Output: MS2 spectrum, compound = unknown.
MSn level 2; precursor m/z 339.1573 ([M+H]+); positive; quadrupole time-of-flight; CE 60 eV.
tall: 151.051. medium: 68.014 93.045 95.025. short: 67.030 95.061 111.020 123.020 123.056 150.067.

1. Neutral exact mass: 338.1491
2. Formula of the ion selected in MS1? C17H19N6O2+
3. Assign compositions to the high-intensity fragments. 151.051 C7H7N2O2+; 123.020 C5H3N2O2+; 95.025 C4H3N2O+; 93.045 C5H5N2+; 68.014 C3H2NO+
4. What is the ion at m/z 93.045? C5H5N2+
5. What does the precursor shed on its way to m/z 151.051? C10H12N4
6. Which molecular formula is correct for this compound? C17H18N6O2
7. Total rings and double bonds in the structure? 12
8. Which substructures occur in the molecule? amide, aniline nitrogen, nitrile, pyridine, piperazine, pyrazole
9. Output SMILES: N#Cc1ccnc(N2CCN(C(=O)c3cc4n(n3)CCCO4)CC2)c1
